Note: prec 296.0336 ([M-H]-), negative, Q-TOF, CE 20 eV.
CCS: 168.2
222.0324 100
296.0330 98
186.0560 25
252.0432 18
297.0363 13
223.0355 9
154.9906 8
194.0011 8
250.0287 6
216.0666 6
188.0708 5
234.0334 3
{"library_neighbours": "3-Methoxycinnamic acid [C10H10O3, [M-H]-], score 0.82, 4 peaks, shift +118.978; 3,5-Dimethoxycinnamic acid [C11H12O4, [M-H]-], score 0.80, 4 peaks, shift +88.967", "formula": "C13H12ClNO5", "fragments": "252.0432 C12H11ClNO3-; 222.0324 C11H9ClNO2-; 194.0011 C9H5ClNO2-; 186.0560 C11H8NO2-; 154.9906 C7H4ClO2-", "neutral_losses": "CO2 (carbon dioxide) to 252.0432", "smiles": "O=C(O)C1CCCN1C(=O)c1cc(Cl)c2c(c1)OCO2"}
